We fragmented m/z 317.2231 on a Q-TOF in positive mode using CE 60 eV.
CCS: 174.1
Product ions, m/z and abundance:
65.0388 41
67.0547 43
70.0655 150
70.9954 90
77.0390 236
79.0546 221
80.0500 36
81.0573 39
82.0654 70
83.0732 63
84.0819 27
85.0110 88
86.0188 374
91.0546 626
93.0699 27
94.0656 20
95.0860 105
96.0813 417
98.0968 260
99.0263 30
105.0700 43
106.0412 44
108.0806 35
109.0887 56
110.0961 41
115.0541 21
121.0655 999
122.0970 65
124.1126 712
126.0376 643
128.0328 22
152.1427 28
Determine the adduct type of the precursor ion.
[M+H]+
Q: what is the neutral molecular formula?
C19H28N2O2
Exam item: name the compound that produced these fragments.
1-{1'-ethyl-[2,2'-bipyrrolidin]-1-yl}-2-(3-methoxyphenyl)ethan-1-one
Molecular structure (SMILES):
CCN1CCCC1C1CCCN1C(=O)Cc1cccc(OC)c1
